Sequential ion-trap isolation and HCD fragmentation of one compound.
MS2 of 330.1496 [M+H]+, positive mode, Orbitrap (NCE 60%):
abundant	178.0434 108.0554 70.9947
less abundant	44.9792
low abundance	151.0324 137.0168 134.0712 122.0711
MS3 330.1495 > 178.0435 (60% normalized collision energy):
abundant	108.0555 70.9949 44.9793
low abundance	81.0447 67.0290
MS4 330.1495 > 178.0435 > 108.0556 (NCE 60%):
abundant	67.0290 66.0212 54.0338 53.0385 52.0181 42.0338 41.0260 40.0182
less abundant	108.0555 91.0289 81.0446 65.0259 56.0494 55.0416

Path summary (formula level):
C15H20N7S+ -(C7H12N4)-> C8H8N3S+ -(C3H2S)-> C5H6N3+
Molecular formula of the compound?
C15H19N7S
Which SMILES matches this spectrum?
Cn1ccc(-c2nc(CN3CCC(c4ncn[nH]4)CC3)cs2)n1
